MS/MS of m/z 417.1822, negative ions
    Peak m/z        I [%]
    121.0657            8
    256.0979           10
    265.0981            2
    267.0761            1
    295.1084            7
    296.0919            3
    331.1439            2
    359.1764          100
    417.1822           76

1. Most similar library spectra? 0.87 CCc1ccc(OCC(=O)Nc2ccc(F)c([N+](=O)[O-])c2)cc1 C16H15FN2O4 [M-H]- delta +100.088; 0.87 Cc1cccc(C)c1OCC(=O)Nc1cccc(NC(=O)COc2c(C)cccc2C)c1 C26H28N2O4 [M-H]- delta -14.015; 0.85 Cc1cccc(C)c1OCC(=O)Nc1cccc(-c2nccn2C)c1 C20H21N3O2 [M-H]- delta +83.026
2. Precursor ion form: [M-H]-
3. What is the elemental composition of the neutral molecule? C25H26N2O4
4. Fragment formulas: 359.1764 C23H23N2O2-; 296.0919 C17H14NO4-; 295.1084 C17H15N2O3-; 121.0657 C8H9O-
5. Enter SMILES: O(CC(=O)Nc1cccc(C(=O)Nc2ccccc2OCC)c1)c1c(C)cccc1C
6. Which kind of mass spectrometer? Orbitrap ID-X
7. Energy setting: NCE 20%
